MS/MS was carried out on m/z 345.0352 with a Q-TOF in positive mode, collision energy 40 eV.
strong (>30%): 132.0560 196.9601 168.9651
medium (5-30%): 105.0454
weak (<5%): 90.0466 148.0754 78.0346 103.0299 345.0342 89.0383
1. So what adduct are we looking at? [M+H]+
2. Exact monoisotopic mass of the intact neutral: 344.0273
3. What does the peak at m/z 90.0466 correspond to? C7H6+
4. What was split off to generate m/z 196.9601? C7H8N4
5. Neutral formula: C15H13BrN4O
6. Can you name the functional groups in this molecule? amide; benzene ring; pyridine; imidazole; aryl bromide
7. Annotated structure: Cc1cc(Br)cc(C(=O)NCc2nc3cccnc3[nH]2)c1
